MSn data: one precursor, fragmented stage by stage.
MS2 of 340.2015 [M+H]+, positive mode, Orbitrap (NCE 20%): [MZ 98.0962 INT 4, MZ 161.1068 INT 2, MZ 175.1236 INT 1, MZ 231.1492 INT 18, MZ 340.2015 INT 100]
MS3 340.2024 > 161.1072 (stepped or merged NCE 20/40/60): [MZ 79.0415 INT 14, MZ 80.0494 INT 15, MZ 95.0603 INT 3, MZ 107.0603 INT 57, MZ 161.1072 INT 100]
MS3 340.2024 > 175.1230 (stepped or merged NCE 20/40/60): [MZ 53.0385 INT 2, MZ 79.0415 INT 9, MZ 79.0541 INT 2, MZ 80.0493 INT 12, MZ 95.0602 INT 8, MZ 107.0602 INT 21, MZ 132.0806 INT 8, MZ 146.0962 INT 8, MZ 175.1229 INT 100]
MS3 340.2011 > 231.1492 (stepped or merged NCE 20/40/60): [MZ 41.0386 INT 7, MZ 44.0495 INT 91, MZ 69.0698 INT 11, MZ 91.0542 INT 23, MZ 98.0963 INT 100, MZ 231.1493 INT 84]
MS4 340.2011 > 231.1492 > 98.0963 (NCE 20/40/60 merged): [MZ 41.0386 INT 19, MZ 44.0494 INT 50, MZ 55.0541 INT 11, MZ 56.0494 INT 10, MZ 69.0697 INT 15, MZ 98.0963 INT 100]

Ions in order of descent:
C20H26N3O2+ -(C10H13NO2)-> C10H13N2+
C20H26N3O2+ -(C9H11NO2)-> C11H15N2+
C20H26N3O2+ -(C6H7NO)-> C14H19N2O+ -(C8H7NO)-> C6H12N+
MolecularFormula: C20H25N3O2
Please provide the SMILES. Cc1ccccc1OCC(=O)NCC1CCN(c2ccncc2)CC1
